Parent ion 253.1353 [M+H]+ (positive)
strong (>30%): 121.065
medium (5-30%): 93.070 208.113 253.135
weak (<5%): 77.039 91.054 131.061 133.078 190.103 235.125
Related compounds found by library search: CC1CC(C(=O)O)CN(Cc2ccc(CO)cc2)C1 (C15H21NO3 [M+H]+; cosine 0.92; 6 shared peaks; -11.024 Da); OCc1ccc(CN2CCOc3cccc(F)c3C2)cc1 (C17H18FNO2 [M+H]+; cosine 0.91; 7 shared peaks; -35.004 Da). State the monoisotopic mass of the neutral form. 252.1274. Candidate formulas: C13H17FN2O2 (+2.4 ppm), C13H20N2OS (-6.4 ppm), C16H16N2O (+7.0 ppm), C8H20N4O3S (+9.6 ppm); 12 CHNOPSFCl formulas within 10 ppm. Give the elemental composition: C13H17FN2O2. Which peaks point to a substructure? 91.054 = benzyl/tropylium; 77.039 = phenyl. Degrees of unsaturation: 6. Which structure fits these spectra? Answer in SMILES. NC(=O)C1CC(F)CN1Cc1ccc(CO)cc1. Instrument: Bruker timsTOF Pro 2. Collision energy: 20 eV. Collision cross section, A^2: 157.3.
